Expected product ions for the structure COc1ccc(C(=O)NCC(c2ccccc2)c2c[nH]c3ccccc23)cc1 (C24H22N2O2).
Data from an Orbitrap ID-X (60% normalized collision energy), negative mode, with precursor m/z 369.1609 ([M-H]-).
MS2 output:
41.998 999 CNO-
116.049 56 C8H6N-
128.049 108 C9H6N-
150.055 104 C8H8NO2-
205.088 80 C15H11N-
206.096 57 C15H12N-
